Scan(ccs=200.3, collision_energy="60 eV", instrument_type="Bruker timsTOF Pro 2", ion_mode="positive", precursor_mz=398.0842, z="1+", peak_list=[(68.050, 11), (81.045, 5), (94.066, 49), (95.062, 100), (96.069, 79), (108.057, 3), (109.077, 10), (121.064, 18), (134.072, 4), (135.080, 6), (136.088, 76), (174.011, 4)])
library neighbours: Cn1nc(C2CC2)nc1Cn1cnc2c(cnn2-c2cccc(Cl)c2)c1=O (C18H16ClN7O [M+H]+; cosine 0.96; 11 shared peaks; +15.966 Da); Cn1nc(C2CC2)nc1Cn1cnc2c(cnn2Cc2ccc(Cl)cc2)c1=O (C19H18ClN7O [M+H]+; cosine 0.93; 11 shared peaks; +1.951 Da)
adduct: [M+H]+
neutral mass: 397.0764
candidate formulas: C19H16ClN5OS (+1.3 ppm), C14H16ClF4N5S (+4.6 ppm), C11H17F2N7O3S2 (-8.3 ppm); 189 CHNOPSFCl formulas within 10 ppm
formula: C19H16ClN5OS
fragments: 136.088 C7H10N3+, 81.045 C4H5N2+
smiles: n1(Cc2nc(C3CC3)nn2C)cnc2cc(-c3ccc(Cl)cc3)sc2c1=O
